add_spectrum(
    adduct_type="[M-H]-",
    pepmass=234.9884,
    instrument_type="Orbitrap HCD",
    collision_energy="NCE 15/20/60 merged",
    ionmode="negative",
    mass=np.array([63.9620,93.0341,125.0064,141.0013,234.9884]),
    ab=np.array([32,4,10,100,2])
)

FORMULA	C8H6F2O4S
SMILES	O=C(O)c1ccccc1S(=O)(=O)C(F)F
